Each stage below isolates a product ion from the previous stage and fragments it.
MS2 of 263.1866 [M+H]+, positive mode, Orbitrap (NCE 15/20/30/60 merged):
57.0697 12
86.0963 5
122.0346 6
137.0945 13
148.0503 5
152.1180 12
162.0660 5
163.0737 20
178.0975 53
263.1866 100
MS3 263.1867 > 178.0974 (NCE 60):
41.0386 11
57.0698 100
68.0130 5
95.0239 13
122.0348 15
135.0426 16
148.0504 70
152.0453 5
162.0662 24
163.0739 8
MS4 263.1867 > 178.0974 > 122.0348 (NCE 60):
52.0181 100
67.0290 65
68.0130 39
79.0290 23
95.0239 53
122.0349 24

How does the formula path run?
C14H23N4O+ -(C5H11N)-> C9H12N3O+ -(C4H8)-> C5H4N3O+
1. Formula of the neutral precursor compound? C14H22N4O
2. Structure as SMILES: CC1CC(NC(=O)Nc2cnc(C(C)(C)C)nc2)C1
